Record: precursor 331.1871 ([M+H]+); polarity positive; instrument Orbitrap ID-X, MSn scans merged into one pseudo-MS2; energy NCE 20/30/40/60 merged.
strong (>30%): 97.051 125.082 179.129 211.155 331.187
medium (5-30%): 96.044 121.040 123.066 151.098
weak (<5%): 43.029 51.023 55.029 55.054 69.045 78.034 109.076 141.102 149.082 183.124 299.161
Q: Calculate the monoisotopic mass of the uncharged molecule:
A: 330.1804
Q: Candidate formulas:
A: C12H27FN2O7 (-1.2 ppm), C16H22N6O2 (-1.8 ppm), C13H28F2N2O3S (+2.9 ppm), C18H31ClOS (+4.3 ppm), C10H27ClN6O4 (+4.8 ppm); 19 CHNOPSFCl formulas within 5 ppm
Q: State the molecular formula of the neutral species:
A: C16H22N6O2
Q: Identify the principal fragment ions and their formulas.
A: 211.155 C10H19N4O+; 179.129 C9H15N4+; 151.098 C7H11N4+; 125.082 C5H9N4+; 121.040 C6H5N2O+
Q: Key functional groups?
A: amide; methoxy; pyridine; piperidine
Q: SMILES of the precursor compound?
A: CCn1c(C(=O)Nc2ccccn2)nnc1N1CCC(OC)CC1
